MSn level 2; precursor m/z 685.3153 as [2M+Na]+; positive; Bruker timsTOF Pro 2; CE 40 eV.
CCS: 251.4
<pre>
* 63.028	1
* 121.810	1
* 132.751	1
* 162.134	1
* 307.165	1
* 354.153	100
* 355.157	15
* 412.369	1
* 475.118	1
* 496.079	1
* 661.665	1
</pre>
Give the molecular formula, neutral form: C16H21N5O3
Any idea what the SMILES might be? C1CC(=O)N(CCNC(=O)Nc2cc(C#N)cn2C(C)(C)C)C1=O
